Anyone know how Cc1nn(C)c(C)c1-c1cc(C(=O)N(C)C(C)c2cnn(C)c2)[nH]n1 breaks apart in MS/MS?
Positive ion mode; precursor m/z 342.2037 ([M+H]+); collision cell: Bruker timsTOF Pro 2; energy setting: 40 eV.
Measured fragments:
strong (>30%): 203.0935 [C10H11N4O+]
medium (5-30%): 147.0927 109.0767 [C6H9N2+] 132.0691 175.0880 234.1360 [C11H16N5O+]
weak (<5%): 106.0656
Collision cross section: 193.5
